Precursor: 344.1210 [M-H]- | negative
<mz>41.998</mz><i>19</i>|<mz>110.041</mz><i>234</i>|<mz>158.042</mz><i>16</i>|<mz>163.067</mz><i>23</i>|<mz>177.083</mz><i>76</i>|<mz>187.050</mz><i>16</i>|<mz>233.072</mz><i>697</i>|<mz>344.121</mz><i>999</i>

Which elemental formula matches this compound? C18H17F2N3O2
Identify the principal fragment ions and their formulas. 177.083 C10H10FN2-; 110.041 C6H5FN-
What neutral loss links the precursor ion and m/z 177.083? C8H6FNO2
Identity: 3-[1-(4-FLUORO-3-METHYLPHENYL)-2-OXOPYRROLIDIN-3-YL]-1-(4-FLUOROPHENYL)UREA
Identify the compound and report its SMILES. Cc1cc(N2CCC(NC(=O)Nc3ccc(F)cc3)C2=O)ccc1F
Instrument: Orbitrap ID-X
CE: NCE 20
